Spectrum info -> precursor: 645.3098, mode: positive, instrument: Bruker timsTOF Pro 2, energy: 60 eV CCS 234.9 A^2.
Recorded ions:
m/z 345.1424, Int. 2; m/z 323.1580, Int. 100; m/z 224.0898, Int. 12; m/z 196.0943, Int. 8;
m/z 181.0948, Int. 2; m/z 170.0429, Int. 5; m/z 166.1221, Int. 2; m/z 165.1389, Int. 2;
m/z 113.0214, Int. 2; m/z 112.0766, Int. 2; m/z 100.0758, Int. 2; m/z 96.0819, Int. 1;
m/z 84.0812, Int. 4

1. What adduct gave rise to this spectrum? [2M+H]+
2. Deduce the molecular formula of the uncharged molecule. C14H21F3N2O3
3. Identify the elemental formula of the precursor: C28H43F6N4O6+
4. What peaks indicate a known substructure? 84.0812 = tetrahydropyridinium (piperidine type)
5. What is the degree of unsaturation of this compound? 4
6. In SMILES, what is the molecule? O=C(COCC(F)(F)F)N1CCCC(N2CCCCC2=O)C1
7. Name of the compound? 1'-[2-(2,2,2-trifluoroethoxy)acetyl]-[1,3'-bipiperidin]-2-one
